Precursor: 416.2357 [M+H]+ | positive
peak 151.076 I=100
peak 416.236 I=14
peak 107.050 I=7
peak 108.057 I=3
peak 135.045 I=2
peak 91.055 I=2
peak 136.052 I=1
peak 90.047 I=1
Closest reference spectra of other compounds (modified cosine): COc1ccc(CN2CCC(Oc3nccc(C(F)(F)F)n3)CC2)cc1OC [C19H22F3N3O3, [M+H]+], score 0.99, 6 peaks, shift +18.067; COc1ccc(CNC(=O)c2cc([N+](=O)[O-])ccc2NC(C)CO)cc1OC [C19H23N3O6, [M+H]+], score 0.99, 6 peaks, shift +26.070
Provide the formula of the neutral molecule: C23H30FN3O3
Give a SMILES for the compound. C1CN(c2ccc(F)cc2)CCN1C(=O)CCN(C)Cc1ccc(OC)c(OC)c1
MS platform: Bruker timsTOF Pro 2
Energy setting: 20/40/60 eV combined
CCS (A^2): 203.7
